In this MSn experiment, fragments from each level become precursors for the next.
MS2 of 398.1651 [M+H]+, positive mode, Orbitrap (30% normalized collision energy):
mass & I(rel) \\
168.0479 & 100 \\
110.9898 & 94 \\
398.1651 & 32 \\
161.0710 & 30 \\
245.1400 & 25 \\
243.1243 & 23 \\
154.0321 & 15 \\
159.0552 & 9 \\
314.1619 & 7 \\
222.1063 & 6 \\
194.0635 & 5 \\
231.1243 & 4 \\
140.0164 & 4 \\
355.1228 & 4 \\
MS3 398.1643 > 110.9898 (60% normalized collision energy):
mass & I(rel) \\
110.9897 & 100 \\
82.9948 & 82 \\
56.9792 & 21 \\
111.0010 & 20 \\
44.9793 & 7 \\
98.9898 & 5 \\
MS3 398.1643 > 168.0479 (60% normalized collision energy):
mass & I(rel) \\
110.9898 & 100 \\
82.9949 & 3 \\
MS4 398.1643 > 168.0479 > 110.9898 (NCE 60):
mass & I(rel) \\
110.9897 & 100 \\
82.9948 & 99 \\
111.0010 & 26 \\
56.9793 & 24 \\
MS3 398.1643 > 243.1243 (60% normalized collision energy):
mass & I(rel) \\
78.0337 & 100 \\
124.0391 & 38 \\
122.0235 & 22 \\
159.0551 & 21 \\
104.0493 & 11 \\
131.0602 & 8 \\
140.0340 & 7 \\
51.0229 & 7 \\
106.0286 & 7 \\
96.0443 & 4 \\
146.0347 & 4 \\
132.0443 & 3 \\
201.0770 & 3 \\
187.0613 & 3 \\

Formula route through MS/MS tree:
C20H24N5O2S+ -(C15H21N5O)-> C5H3OS+
C20H24N5O2S+ -(C12H14N4O)-> C8H10NOS+ -(C3H7N)-> C5H3OS+
C20H24N5O2S+ -(C7H9NOS)-> C13H15N4O+
1. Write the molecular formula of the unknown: C20H23N5O2S
2. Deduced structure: CCCc1noc(-c2cccnc2N2CCCN(C(=O)c3cccs3)CC2)n1
3. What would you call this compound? 1-[3-(3-PROPYL-1,2,4-OXADIAZOL-5-YL)PYRIDIN-2-YL]-4-(THIOPHENE-2-CARBONYL)-1,4-DIAZEPANE
